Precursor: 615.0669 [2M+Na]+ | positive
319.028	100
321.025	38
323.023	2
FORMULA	C13H13ClN2O2S
INSTRUMENT	Bruker timsTOF Pro 2
COLLISION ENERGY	40 eV
CCS	221.8
